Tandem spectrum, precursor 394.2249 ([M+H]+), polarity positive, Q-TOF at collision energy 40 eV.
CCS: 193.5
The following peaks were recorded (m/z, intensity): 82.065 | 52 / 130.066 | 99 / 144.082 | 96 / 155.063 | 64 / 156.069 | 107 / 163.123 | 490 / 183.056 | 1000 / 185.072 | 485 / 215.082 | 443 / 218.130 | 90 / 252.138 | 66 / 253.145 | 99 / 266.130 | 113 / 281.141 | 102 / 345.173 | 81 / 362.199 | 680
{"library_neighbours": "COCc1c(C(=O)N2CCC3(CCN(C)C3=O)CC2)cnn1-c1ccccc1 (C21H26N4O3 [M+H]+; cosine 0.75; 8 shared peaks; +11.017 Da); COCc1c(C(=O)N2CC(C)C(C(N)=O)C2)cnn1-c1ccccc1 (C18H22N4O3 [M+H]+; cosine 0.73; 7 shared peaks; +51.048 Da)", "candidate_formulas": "C19H28FN5O3 (0.0 ppm), C22H27N5O2 (+2.9 ppm), C14H31N7O4S (+4.6 ppm), C21H31NO6 (+6.3 ppm); 46 CHNOPSFCl formulas within 10 ppm", "formula": "C22H27N5O2", "smiles": "COCc1c(C(=O)N2CCC(Cc3nccn3C)CC2)cnn1-c1ccccc1"}
